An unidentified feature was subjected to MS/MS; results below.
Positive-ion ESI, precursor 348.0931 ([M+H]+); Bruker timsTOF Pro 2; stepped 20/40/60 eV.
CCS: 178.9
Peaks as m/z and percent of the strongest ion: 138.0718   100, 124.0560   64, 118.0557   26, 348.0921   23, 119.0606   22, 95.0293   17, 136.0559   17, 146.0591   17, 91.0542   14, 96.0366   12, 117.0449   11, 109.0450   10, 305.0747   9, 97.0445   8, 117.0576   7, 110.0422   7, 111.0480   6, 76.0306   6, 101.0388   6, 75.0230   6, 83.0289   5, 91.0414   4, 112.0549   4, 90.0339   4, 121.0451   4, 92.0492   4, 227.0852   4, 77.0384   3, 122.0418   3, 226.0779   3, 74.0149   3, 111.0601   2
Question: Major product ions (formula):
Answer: 138.0718 C8H9FN+; 136.0559 C8H7FN+; 124.0560 C7H7FN+; 109.0450 C7H6F+; 101.0388 C8H5+; 97.0445 C6H6F+; 96.0366 C6H5F+; 95.0293 C6H4F+
Question: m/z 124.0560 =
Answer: C7H7FN+
Question: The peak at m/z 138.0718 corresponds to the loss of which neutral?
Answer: C7H6N4O2S
Question: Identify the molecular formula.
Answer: C15H14FN5O2S
Question: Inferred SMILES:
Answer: CCN(c1cccc(F)c1)S(=O)(=O)c1cccc(-n2cnnn2)c1
Question: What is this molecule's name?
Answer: N-ethyl-N-(3-fluorophenyl)-3-(1H-1,2,3,4-tetrazol-1-yl)benzene-1-sulfonamide
